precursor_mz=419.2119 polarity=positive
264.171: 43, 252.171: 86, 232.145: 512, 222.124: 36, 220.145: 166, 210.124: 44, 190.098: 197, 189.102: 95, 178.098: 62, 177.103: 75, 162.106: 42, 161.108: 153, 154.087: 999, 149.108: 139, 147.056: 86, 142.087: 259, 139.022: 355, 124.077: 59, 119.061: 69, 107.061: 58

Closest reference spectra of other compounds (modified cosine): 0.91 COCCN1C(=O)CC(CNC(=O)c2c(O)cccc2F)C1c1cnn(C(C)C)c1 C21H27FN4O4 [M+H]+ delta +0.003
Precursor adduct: [M+H]+
Uncharged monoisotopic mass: 418.2039
Deduce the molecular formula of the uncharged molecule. C21H30N4O3S
Propose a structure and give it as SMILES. COCCN1C(=O)CC(CNC(=O)c2cc(C)sc2C)C1c1cnn(C(C)C)c1
Instrument: Bruker timsTOF Pro 2
CE: 40 eV
CCS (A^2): 203.3
